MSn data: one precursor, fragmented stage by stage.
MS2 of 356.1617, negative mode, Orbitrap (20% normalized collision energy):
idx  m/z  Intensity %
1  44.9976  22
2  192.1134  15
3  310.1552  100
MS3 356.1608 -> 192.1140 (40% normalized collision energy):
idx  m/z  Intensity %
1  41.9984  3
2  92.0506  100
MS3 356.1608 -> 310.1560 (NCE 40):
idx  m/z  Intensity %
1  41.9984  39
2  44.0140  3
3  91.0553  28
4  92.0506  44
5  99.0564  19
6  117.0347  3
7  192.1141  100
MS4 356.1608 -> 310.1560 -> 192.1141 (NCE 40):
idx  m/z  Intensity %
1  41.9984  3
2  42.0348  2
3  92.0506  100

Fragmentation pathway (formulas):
C19H22N3O4- -(C9H8O3)-> C10H14N3O-
C19H22N3O4- -(CH2O2)-> C18H20N3O2- -(C8H6O)-> C10H14N3O-
PRECURSOR_TYPE: [M+HCOO]-. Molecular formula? C18H21N3O2. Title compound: 6-Methyl-N-(3-phenylacetylamino-propyl)-nicotinamide. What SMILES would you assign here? Cc1ccc(C(=O)NCCCNC(=O)Cc2ccccc2)cn1.
